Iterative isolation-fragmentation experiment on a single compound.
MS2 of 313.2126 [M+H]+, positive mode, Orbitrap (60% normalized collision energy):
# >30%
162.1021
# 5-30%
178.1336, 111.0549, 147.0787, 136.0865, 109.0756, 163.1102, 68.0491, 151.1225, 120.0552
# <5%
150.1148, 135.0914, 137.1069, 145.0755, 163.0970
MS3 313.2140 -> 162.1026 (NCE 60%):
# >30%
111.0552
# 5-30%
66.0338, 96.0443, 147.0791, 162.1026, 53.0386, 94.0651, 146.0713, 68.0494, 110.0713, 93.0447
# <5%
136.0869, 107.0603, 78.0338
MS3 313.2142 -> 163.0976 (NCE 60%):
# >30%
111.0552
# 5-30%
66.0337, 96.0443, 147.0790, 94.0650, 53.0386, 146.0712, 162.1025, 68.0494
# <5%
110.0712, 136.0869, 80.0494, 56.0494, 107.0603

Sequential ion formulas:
C17H25N6+ -(C8H13N3)-> C9H12N3+
C17H25N6+ -(C9H14N2)-> C8H11N4+
{"formula": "C17H24N6", "smiles": "Cc1cnc(N2CCN(c3cc(C)nc(C(C)C)n3)CC2)nc1"}
